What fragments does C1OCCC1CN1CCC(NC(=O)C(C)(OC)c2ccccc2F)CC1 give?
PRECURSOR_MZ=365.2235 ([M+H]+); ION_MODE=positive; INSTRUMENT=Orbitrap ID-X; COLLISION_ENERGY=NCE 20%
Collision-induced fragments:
pic 98.0964 / 3 <C6H12N+>, pic 138.0914 / 2 <C8H12NO+>, pic 166.1228 / 11 <C10H16NO+>, pic 287.1760 / 2, pic 333.1974 / 24 <C19H26FN2O2+>, pic 365.2231 / 100 <C20H30FN2O3+>
